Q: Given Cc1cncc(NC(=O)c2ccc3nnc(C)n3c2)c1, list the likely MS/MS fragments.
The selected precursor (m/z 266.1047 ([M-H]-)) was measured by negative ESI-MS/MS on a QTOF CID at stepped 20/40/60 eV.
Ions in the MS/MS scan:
```text
(88.019; 3)
(89.028; 4)
(91.031; 20)
(103.030; 2)
(132.057; 62)
(133.040; 5)
(266.106; 100)
```
CCS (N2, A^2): 166.2
